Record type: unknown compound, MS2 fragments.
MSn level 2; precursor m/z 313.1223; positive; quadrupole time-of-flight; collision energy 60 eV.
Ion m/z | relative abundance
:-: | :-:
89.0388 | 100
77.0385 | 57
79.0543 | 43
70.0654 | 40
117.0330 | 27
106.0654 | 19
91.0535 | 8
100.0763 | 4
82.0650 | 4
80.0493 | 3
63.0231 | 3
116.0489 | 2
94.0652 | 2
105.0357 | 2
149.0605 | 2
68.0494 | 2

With [M+H]+ as the ion type, we get M = 313.1223 - 1.0073 = 312.1150.
Of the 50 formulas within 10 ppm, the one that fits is C14H20N2O4S (+2.1 ppm, RDBE 6).
Fragment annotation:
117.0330 C8H5O+, loss of C6H16N2O3S
106.0654 C7H8N+, loss of C7H13NO4S
91.0535 C7H7+, loss of C7H14N2O4S
89.0388 C7H5+, loss of C7H16N2O4S
79.0543 C6H7+, loss of C8H14N2O4S
77.0385 C6H5+, loss of C8H16N2O4S; phenyl
70.0654 C4H8N+, loss of C10H13NO4S
Putative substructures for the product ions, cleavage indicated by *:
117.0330 *C(=O)c1cc(*)ccc1C
91.0535 *c1ccc(C)c(*)c1
89.0388 *c1ccc(C)c(*)c1
With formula C14H20N2O4S, the structure that explains the spectrum is c1c(S(=O)(=O)N2CC(C)OC(C)C2)ccc(C)c1C(N)=O.
